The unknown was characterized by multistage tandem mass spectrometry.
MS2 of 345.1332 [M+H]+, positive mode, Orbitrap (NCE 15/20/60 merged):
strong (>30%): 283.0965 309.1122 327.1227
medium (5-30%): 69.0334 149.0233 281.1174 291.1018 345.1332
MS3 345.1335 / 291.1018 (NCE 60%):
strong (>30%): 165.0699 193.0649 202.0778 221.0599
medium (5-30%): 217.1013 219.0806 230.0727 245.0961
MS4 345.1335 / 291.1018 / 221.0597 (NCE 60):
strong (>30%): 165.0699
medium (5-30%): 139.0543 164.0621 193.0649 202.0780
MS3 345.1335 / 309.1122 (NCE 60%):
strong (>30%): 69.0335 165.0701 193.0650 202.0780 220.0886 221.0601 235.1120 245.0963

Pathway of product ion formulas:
C19H21O6+, minus H6O3 gives C19H15O3+, minus C4H6O gives C15H9O2+
C19H21O6+, minus H4O2 gives C19H17O4+
Q: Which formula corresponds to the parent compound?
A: C19H20O6
Q: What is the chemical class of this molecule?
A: Tetralins
Q: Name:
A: Elmycin A
Q: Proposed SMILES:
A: CC1CC(=O)C2=C(C1)CC(O)C1(O)C2C(=O)c2cccc(O)c2C1O
